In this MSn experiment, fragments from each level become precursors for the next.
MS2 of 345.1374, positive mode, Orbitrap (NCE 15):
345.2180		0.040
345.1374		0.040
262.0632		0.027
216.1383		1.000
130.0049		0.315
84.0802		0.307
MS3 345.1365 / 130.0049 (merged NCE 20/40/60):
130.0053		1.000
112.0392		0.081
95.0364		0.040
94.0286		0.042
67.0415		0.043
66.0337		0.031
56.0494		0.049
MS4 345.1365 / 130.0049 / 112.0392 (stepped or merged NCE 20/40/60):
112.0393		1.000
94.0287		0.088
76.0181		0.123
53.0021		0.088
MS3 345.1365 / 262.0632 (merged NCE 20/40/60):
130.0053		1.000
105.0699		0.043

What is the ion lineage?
C19H22ClN2O2+, minus C14H17NO gives C5H5ClNO+
Note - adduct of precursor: [M+H]+
What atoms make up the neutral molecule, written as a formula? C19H21ClN2O2
Assigned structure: O=C(CCc1ccccc1)N1CCC(Oc2ccncc2Cl)CC1
